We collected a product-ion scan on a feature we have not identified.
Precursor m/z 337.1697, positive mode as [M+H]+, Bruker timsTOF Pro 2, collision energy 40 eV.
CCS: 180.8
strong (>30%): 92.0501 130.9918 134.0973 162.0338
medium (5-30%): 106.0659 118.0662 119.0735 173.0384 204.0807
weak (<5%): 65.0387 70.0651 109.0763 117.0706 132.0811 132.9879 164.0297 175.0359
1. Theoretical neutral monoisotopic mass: 336.1620
2. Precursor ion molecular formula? C16H25N4O2S+
3. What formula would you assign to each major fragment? 134.0973 C9H12N+; 130.9918 C3H3N2O2S+; 92.0501 C6H6N+
4. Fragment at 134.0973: C9H12N+
5. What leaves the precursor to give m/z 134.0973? C7H13N3O2S
6. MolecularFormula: C16H24N4O2S
7. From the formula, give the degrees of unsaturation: 7
8. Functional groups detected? sulfonamide; pyridine; imidazole
9. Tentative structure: CC(C)C(c1cccnc1)N(C)S(=O)(=O)c1cn(C(C)C)cn1
10. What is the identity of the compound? N-methyl-N-[2-methyl-1-(pyridin-3-yl)propyl]-1-(propan-2-yl)-1H-imidazole-4-sulfonamide
